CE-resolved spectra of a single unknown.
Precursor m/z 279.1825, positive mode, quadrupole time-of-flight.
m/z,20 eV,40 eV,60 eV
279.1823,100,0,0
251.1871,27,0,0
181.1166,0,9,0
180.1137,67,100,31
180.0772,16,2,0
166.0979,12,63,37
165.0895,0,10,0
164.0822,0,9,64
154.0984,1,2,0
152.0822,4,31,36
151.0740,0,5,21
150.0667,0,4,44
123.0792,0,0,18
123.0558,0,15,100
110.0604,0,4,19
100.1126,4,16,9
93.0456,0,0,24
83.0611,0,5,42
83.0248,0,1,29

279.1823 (C14H23N4O2+) dominates at low energy and 123.0558 (C6H7N2O+) at high energy.
{"adduct": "[M+H]+", "formula": "C14H22N4O2", "smiles": "COc1cc(C)nc(N2CCN(CC(C)C)C(=O)C2)n1"}
